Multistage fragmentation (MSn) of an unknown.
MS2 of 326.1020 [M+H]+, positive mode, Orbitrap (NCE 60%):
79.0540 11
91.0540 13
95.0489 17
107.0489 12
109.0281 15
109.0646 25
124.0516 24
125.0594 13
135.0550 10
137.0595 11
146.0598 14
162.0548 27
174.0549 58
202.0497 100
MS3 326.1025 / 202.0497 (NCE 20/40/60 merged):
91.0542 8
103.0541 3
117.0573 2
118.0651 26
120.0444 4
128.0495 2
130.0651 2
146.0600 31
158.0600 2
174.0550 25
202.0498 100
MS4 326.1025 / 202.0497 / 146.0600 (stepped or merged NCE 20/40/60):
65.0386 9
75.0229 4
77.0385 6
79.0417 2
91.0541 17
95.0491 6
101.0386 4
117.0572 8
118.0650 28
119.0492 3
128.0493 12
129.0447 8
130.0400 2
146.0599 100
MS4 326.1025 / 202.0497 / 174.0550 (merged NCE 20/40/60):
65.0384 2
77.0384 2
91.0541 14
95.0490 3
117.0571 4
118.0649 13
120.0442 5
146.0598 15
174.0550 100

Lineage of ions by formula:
C18H16NO5+, minus C7H8O2 gives C11H8NO3+, minus C2O2 gives C9H8NO+
C18H16NO5+, minus C7H8O2 gives C11H8NO3+, minus CO gives C10H8NO2+
Formula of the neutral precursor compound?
C18H15NO5
What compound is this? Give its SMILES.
COc1ccc(OCC(=O)Nc2cc(=O)oc3ccccc23)cc1
